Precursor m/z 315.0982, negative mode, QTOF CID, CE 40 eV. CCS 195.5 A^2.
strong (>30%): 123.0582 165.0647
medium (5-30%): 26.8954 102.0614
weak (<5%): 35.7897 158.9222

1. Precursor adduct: [M-H]-
2. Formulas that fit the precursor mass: C16H16N2O5 (-1.4 ppm), C12H12F4N6 (-1.5 ppm), C9H16N8O3S (-3.6 ppm), C13H17FN2O6 (-5.0 ppm), C11H17ClF4N4 (-7.3 ppm); 60 CHNOPSFCl formulas within 10 ppm
3. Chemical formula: C16H16N2O5
4. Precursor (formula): C16H15N2O5-
5. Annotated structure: Cc1nc(C(=O)N2CCOc3ccccc3C2C(=O)O)c(C)o1
